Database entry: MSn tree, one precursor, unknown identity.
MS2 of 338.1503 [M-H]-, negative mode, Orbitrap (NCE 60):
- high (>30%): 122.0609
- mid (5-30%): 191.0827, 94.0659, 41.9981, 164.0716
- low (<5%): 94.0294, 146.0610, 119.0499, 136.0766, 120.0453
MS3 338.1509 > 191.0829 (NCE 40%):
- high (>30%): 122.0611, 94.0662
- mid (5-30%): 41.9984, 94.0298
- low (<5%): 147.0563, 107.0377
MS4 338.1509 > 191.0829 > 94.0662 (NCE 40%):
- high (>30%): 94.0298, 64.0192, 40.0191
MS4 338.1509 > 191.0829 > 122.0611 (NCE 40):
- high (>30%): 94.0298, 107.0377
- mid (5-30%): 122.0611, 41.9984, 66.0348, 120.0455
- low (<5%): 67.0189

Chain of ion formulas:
C19H20N3O3- -(C9H9NO)-> C10H11N2O2- -(C4H3NO2)-> C6H8N-
C19H20N3O3- -(C9H9NO)-> C10H11N2O2- -(C3H3NO)-> C7H8NO-
- So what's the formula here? C19H21N3O3
- 2D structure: CCc1cc(C(=O)N2CCN(C(=O)c3ccccc3)CC2)cc(=O)[nH]1
